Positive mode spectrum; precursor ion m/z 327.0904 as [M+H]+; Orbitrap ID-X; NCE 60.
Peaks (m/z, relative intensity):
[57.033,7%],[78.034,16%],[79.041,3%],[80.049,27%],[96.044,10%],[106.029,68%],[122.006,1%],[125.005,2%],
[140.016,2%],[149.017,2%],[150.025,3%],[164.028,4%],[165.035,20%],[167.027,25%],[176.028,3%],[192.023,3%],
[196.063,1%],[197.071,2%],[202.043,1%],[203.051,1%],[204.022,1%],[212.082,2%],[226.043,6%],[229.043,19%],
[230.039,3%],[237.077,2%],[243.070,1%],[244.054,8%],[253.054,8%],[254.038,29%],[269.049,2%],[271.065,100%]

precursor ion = C16H15N4O2S+
formula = C16H14N4O2S
groups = amide; benzene ring; pyridine; thiazole
smiles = CCC(=O)Nc1nc2ccc(NC(=O)c3cccnc3)cc2s1
